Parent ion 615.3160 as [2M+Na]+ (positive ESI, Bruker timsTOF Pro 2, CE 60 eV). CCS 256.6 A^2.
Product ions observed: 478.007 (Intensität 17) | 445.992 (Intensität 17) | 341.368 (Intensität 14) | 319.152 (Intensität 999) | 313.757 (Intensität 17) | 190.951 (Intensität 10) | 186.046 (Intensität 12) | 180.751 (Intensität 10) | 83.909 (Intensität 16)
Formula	C17H20N4O
Precursor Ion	C34H40N8NaO2+
Smiles	O=C(c1cnc2cccnn12)N1CC(C2CC2)CC1C1CC1
Name	rac-(2R,4S)-2,4-dicyclopropyl-1-{imidazo[1,2-b]pyridazine-3-carbonyl}pyrrolidine
